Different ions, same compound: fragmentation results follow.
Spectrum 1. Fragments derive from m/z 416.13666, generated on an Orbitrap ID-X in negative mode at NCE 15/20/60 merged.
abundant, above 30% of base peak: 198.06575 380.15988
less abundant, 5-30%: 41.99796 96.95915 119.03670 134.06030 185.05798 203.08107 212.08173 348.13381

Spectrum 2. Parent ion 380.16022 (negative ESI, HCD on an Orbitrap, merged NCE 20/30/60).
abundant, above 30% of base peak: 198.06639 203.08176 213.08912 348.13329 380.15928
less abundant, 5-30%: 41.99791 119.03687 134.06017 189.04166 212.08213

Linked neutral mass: 381.1673 from 416.13666 as [M+Cl]-; 381.1675 from 380.16022 as [M-H]-
Question: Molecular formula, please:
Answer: C21H23N3O4
Question: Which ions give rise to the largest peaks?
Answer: from the [M-H]- precursor, 348.13329 C20H18N3O3-, 203.08176 C11H11N2O2-, 198.06639 C11H8N3O-, 189.04166 C10H7NO3-, 134.06017 C8H8NO-
Question: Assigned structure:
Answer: COC(=O)C(Cc1ccccc1)NC(=O)c1cc(C(C)C)nc2onc(C)c12
Question: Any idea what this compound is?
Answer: EiM08-20111
